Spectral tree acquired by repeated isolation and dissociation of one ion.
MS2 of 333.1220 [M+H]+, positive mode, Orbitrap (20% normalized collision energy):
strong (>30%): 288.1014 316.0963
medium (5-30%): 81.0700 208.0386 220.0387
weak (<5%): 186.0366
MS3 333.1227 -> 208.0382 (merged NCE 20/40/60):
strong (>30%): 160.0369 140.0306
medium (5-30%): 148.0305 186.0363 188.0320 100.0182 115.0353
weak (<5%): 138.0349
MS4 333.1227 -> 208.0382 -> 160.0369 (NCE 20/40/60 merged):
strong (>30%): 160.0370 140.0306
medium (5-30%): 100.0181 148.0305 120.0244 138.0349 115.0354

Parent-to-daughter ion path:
C15H17F4N2O2+ -(C7H11NO)-> C8H6F4NO+ -(CHFO)-> C7H5F3N+
1. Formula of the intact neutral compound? C15H16F4N2O2
2. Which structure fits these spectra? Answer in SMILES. NC(=O)C1(CNC(=O)C(F)(F)c2c(F)cccc2F)CCCC1
